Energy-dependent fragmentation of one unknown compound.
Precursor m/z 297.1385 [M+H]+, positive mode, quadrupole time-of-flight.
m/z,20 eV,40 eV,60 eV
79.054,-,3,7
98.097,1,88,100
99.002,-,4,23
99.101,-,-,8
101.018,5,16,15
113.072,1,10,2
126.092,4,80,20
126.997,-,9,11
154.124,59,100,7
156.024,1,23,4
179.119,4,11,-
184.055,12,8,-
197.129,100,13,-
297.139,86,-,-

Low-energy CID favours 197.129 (C10H17N2O2+), whereas high-energy CID favours 98.097 (C6H12N+).
fragments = 197.129 C10H17N2O2+, 184.055 C7H10N3OS+, 179.119 C10H15N2O+, 156.024 C5H6N3OS+, 154.124 C9H16NO+, 126.997 C4H3N2OS+, 126.092 C7H12NO+, 113.072 C5H9N2O+
formula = C13H20N4O2S
name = 5-methyl-N-[3-(2-oxoazepan-1-yl)propyl]-1,3,4-thiadiazole-2-carboxamide
smiles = Cc1nnc(C(=O)NCCCN2CCCCCC2=O)s1
